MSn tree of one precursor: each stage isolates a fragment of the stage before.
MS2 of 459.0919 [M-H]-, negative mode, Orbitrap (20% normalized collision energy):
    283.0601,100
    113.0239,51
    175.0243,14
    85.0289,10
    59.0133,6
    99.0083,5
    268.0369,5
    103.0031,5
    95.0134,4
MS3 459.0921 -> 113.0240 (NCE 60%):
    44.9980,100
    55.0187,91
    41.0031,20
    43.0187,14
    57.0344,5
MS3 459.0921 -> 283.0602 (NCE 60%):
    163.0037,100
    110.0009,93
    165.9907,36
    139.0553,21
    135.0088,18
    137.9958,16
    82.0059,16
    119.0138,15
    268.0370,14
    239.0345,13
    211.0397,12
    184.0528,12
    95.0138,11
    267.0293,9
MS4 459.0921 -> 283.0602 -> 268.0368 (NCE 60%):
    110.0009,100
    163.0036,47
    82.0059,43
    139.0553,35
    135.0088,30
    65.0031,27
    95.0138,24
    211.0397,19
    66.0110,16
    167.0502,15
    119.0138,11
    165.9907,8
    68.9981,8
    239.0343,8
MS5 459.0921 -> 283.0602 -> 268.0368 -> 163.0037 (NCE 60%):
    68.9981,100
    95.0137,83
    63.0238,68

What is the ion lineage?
C22H19O11- -(C17H14O8)-> C5H5O3-
C22H19O11- -(C6H8O6)-> C16H11O5- -(CH3)-> C15H8O5-
Question: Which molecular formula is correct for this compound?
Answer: C22H20O11
Question: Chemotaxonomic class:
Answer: Phenylpropanoids and polyketides > Flavonoids > Flavonoid glycosides
Question: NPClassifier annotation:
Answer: Shikimates and Phenylpropanoids; Flavonoids; Flavones
Question: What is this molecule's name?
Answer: Wogonoside
Question: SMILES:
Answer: COc1c(OC2OC(C(=O)O)C(O)C(O)C2O)cc(O)c2c(=O)cc(-c3ccccc3)oc12
Question: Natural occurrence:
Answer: Scutellaria baicalensis, Scutellaria comosa, Scutellaria scandens, Scutellaria prostrata and 10 more
